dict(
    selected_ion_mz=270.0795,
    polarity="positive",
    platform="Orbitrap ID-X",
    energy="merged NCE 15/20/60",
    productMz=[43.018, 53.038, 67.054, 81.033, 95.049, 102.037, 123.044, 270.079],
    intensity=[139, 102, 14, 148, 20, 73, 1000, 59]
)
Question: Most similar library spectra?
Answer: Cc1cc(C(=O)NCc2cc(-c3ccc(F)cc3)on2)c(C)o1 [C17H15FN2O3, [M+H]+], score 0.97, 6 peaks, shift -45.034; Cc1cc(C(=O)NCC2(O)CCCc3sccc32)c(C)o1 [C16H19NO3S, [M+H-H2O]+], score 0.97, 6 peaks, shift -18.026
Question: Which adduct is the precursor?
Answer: [M+H]+
Question: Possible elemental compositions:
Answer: C12H15NO4S (+0.2 ppm), C15H12ClN3 (+0.9 ppm), C11H13FN3O2P (-2.7 ppm), C12H13ClFN3O (-3.3 ppm), C7H16ClN5O2S (+3.3 ppm); 11 CHNOPSFCl formulas within 5 ppm
Question: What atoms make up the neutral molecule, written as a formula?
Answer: C12H15NO4S
Question: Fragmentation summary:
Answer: 123.044 C7H7O2+, 102.037 C4H8NS+, 81.033 C5H5O+, 53.038 C4H5+, 43.018 C2H3O+
Question: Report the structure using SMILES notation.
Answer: Cc1cc(C(=O)NC2(C(=O)O)CCSC2)c(C)o1
